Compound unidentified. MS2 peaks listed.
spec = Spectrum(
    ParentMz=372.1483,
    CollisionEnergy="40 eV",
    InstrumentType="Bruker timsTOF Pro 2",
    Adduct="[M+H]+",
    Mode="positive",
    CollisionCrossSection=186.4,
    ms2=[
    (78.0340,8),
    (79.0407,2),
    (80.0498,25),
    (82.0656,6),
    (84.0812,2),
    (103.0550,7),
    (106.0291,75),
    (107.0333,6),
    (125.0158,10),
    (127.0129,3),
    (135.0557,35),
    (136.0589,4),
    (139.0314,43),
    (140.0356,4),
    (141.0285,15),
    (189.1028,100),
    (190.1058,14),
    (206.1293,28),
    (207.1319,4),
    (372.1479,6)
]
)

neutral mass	371.1401
precursor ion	C20H23ClN3O2+
fragments	189.1028 C11H13N2O+; 139.0314 C8H8Cl+; 106.0291 C6H4NO+
diagnostic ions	125.0158 = chlorobenzyl; 84.0812 = tetrahydropyridinium (piperidine type)
formula	C20H22ClN3O2
groups	amide; benzene ring; pyridine; piperidine; aryl chloride
smiles	O=C(CCc1cccc(Cl)c1)NC1CCN(C(=O)c2ccncc2)CC1
